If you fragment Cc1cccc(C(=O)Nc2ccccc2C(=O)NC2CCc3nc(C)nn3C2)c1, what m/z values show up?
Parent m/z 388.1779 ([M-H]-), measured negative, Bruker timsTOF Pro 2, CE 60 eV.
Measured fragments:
- s >30%: 235.089 [C15H11N2O-]
- m 5-30%: 96.057 [C4H6N3-]; 161.036 [C8H5N2O2-]; 180.082 [C13H10N-]; 182.098 [C13H12N-]; 208.077 [C14H10NO-]; 210.092 [C14H12NO-]; 234.080 [C13H8N5-]
